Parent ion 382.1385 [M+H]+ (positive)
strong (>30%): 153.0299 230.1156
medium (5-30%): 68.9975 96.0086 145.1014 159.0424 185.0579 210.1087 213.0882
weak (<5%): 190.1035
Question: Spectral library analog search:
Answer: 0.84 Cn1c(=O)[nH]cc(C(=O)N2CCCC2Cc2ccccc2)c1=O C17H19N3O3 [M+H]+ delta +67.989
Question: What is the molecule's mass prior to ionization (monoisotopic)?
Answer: 381.1300
Question: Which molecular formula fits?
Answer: C18H18F3N3O3
Question: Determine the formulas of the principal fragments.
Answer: 230.1156 C12H15F3N+, 159.0424 C8H6F3+, 153.0299 C6H5N2O3+
Question: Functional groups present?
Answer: amide; benzene ring; piperidine; pyrimidine; trifluoromethyl
Question: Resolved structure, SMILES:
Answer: Cn1c(=O)[nH]cc(C(=O)N2CCCC(c3cccc(C(F)(F)F)c3)C2)c1=O
Question: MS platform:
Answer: Bruker timsTOF Pro 2
Question: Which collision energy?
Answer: 40 eV
Question: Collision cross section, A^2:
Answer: 182.5
